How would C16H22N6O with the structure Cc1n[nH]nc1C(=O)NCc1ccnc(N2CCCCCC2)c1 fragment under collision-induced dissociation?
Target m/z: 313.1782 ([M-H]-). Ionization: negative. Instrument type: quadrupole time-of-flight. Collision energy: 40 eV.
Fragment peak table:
82.041 ... 71; 175.124 ... 49; 189.140 ... 27; 200.119 ... 6; 230.131 ... 2; 313.179 ... 100
